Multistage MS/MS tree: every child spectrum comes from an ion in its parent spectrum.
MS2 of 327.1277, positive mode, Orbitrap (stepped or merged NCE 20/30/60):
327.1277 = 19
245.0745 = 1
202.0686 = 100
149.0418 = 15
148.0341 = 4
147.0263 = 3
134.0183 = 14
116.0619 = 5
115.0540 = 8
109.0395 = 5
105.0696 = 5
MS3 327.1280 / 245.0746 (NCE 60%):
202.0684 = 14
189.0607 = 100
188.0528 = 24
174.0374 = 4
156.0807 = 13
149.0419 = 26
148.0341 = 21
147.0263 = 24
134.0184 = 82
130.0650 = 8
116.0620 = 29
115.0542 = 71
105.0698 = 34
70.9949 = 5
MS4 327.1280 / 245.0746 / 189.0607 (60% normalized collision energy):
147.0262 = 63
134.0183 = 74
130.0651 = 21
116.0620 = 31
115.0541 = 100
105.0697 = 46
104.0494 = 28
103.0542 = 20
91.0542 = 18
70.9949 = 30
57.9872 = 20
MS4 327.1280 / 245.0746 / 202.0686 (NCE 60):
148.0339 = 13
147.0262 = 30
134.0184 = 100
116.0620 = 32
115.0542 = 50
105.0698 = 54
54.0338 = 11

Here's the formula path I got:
C17H19N4OS+, minus C4H6N2 gives C13H13N2OS+, minus C2H2NO gives C11H11NS+
C17H19N4OS+, minus C4H6N2 gives C13H13N2OS+, minus CHNO gives C12H12NS+
Precursor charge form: [M+H]+
Formula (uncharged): C17H18N4OS
Candidate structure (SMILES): Cc1sc(CCNC(=O)c2ccnn2C)nc1-c1ccccc1
